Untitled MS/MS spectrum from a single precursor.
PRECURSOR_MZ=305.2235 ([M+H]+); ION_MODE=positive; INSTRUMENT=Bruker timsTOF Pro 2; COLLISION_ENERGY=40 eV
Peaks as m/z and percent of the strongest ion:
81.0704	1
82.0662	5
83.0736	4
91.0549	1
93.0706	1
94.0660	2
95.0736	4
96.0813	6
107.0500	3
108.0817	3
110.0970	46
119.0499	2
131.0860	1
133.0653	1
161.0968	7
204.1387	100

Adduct [M+H]+ -> M = 305.2235 - 1.0073 = 304.2162 Da
10 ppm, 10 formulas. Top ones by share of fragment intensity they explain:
C11H28N8S +1.5 ppm, 38%
C18H28N2O2 +3.8 ppm, 100%
C13H29ClN6 +6.6 ppm, 42%
C13H26F2N6 -8.1 ppm, 43%
C11H25FN8O +8.8 ppm, 92%
Best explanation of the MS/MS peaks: C18H28N2O2 (+3.8 ppm, RDBE 6).
Interpreting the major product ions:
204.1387 C13H18NO+, loss of C5H11NO
161.0968 C11H13O+, loss of C7H16N2O
110.0970 C7H12N+, loss of C11H17NO2
96.0813 C6H10N+, loss of C12H19NO2
95.0736 C6H9N+, loss of C12H20NO2
83.0736 C5H9N+, loss of C13H20NO2
82.0662 C5H8N+, loss of C13H21NO2
Substructures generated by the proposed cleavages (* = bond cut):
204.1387 *CN1CCC(COc2ccccc2)CC1
83.0736 *C1CCN(*)CC1
82.0662 *C1CCN(*)CC1
Which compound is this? 3-[4-(phenoxymethyl)piperidin-1-yl]-N-(propan-2-yl)propanamide, C18H28N2O2, SMILES O(CC1CCN(CCC(=O)NC(C)C)CC1)c1ccccc1.
